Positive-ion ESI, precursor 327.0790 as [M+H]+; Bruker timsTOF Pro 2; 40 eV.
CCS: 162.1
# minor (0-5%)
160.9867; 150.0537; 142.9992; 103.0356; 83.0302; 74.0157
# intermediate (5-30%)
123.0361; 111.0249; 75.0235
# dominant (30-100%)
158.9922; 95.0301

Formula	C12H14F4N2O2S
Smiles	C(F)(F)(F)C1CCC(N)CN1S(=O)(=O)c1ccccc1F
Name	1-(2-fluorobenzenesulfonyl)-6-(trifluoromethyl)piperidin-3-amine
